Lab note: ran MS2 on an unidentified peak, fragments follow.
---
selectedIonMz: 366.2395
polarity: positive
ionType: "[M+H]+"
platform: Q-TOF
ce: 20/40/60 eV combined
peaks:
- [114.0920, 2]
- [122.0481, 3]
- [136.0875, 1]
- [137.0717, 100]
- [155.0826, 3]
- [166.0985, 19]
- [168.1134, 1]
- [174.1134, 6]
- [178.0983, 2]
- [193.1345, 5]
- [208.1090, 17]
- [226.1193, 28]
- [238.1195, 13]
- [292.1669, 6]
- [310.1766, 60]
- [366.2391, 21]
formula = C19H31N3O4
smiles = CC(C)c1cc(C(=O)N(CCC(=O)O)C2CCOCC2)nn1C(C)(C)C
